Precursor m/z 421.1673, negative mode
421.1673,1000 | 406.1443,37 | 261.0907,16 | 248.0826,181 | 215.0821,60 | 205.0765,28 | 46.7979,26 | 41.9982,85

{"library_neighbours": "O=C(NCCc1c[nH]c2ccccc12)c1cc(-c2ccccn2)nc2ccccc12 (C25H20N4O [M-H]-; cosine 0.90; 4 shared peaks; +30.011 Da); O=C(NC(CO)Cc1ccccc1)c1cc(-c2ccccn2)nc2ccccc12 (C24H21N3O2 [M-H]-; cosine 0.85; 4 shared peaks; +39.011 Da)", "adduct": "[M-H]-", "neutral_mass": "422.1743", "candidate_formulas": "C26H22N4O2 (+0.7 ppm), C16H31N4O5PS (-1.7 ppm), C17H31ClN4O4S (-2.1 ppm), C16H29ClFN6O2P (-3.9 ppm), C19H19FN10O (+4.4 ppm); 87 CHNOPSFCl formulas within 5 ppm", "formula": "C26H22N4O2", "fragments": "406.1443 C25H18N4O2-; 248.0826 C15H10N3O-; 215.0821 C12H11N2O2-; 41.9982 CNO-", "diagnostic_ions": "41.9982 = cyanate", "name": "N-[2-(5-METHOXY-1H-INDOL-3-YL)ETHYL]-2-(PYRIDIN-2-YL)QUINOLINE-4-CARBOXAMIDE", "smiles": "COc1ccc2[nH]cc(CCNC(=O)c3cc(-c4ccccn4)nc4ccccc34)c2c1", "instrument": "Orbitrap ID-X", "collision_energy": "NCE 20%"}
